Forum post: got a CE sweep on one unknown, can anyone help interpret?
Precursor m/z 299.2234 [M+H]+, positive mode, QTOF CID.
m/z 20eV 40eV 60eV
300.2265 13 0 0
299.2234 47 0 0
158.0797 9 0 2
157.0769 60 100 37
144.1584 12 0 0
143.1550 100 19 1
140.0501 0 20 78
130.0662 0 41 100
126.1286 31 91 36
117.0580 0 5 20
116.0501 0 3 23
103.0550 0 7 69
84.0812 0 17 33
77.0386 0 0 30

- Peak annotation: 157.0769 C10H9N2+; 143.1550 C8H19N2+; 140.0501 C10H6N+; 126.1286 C8H16N+; 84.0812 C5H10N+; 77.0386 C6H5+
- Neutral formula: C18H26N4
- Connectivity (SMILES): CC(C)N1CCC(NCc2c[nH]nc2-c2ccccc2)CC1
